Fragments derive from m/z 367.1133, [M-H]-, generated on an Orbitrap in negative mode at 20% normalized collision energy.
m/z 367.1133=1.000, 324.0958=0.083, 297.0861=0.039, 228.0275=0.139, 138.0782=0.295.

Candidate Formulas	C15H15F3N6O2 (-0.8 ppm), C13H25F4O3PS (+2.1 ppm), C17H19ClF2N4O (-2.6 ppm), C8H20F4N8S2 (+4.7 ppm); 60 CHNOPSFCl formulas within 5 ppm
Formula	C15H15F3N6O2
Precursor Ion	C15H14F3N6O2-
Smiles	O=C(NCC(=O)N1CCCC1c1nn[nH]n1)c1ccc(C(F)(F)F)cc1
